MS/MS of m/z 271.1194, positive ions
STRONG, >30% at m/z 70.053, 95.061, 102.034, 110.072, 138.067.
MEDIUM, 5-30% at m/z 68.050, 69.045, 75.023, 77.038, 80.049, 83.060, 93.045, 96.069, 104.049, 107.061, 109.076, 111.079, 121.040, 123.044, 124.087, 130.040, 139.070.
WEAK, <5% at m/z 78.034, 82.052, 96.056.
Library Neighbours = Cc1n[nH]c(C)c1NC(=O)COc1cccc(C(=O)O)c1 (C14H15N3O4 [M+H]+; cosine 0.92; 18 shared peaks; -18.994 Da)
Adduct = [M+H]+
Neutral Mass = 270.1117
Formula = C14H14N4O2
Fragments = 138.067 C6H8N3O+, 121.040 C6H5N2O+, 110.072 C5H8N3+, 102.034 C7H4N+, 96.069 C5H8N2+, 95.061 C5H7N2+, 83.060 C4H7N2+, 77.038 C6H5+
Diagnostic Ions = 77.038 = phenyl
Smiles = Cc1n[nH]c(C)c1NC(=O)COc1ccccc1C#N
Name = 2-(2-cyanophenoxy)-N-(3,5-dimethyl-1H-pyrazol-4-yl)acetamide
Instrument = Bruker timsTOF Pro 2
Collision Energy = 60 eV
Ccs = 166.7
